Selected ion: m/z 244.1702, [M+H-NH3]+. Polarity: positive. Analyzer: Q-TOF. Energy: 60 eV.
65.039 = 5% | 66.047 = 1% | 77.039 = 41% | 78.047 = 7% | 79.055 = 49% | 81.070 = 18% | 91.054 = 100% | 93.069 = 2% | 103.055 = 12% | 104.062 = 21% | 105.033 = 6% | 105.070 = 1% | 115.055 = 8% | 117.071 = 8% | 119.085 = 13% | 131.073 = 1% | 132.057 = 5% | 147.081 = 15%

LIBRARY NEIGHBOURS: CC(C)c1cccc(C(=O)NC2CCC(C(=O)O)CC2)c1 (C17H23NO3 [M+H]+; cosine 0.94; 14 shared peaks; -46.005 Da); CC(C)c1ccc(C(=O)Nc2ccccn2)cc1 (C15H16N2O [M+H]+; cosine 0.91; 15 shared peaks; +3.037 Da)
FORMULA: C16H24N2O
FRAGMENTS: 91.054 C7H7+; 79.055 C6H7+; 77.039 C6H5+
SMILES: CC(C)c1ccc(C(=O)NC2CCC(N)CC2)cc1
